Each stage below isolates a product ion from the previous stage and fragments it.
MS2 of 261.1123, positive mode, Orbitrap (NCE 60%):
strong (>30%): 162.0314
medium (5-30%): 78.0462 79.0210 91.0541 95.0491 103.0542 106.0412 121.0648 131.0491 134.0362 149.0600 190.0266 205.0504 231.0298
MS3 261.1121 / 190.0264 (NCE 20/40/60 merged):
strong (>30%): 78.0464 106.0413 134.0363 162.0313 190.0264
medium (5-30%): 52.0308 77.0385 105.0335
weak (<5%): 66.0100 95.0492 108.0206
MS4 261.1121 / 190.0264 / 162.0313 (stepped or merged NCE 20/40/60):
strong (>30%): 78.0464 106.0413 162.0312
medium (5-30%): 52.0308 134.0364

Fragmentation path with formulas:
C15H17O4+, minus C5H11 gives C10H6O4+, minus CO gives C9H6O3+
Adduct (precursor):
[M+H]+
Formula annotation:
C15H16O4
Structural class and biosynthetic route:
Shikimates and Phenylpropanoids / Coumarins / Simple coumarins
Enter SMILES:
COc1cc2ccc(=O)oc2c(CC=C(C)C)c1O
Known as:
Cedrelopsin
